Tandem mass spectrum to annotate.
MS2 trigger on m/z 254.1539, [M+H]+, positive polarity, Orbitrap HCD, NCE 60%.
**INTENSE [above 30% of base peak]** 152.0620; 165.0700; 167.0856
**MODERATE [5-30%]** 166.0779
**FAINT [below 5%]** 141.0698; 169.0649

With [M+H]+ as the ion type, we get M = 254.1539 - 1.0073 = 253.1466.
The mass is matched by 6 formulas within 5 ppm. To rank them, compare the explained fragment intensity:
C17H19NO -0.2 ppm, 100%
C7H17F2N7O +1.4 ppm, 65%
C9H21ClFN5 -1.3 ppm, 1%
Top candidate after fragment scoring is C17H19NO at -0.2 ppm with RDBE 9.
Assign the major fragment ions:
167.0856 C13H11+, loss of C4H9NO
166.0779 C13H10+, loss of C4H10NO
165.0700 C13H9+, loss of C4H11NO
Q: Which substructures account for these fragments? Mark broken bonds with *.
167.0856 *C(c1ccccc1)c1ccccc1
166.0779 *C(c1ccccc1)c1ccccc1
165.0700 *C(c1ccccc1)c1ccccc1
We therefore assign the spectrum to CC1C(O)CN1C(c1ccccc1)c1ccccc1, a compound of formula C17H19NO.
